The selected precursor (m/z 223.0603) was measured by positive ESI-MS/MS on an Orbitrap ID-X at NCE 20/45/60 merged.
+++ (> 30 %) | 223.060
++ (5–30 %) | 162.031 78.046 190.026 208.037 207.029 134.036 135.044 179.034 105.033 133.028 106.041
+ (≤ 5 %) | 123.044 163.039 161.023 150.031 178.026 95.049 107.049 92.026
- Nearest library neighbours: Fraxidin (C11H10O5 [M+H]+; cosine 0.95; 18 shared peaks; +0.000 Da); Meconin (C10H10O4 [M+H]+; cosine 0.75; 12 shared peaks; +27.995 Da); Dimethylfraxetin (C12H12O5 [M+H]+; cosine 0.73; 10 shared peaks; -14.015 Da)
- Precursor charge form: [M+H]+
- what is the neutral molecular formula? C11H10O5
- Assign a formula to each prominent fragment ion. 208.037 C10H8O5+; 190.026 C10H6O4+; 162.031 C9H6O3+
- Structure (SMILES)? COc1cc2ccc(=O)oc2c(OC)c1O
- Identify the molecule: Isofraxidin
- Source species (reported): Eleutherococcus senticosus, Artemisia minor, Artemisia annua, among others
